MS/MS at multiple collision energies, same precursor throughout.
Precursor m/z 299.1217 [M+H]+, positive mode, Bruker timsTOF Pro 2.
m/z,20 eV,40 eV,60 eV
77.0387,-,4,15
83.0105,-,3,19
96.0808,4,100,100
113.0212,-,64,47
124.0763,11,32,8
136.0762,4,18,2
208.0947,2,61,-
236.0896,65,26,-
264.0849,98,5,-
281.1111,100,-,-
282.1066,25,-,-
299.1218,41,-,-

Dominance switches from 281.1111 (C11H16F3N2O3+) to 96.0808 (C6H10N+) across the collision energy range.
{"fragments": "281.1111 C11H16F3N2O3+, 264.0849 C11H13F3NO3+, 236.0896 C10H13F3NO2+, 208.0947 C9H13F3NO+, 136.0762 C8H10NO+, 113.0212 C3H4F3O+, 96.0808 C6H10N+, 83.0105 C2H2F3+", "formula": "C11H17F3N2O4", "smiles": "NC(=O)CC1(O)CCCN(C(=O)COCC(F)(F)F)C1"}
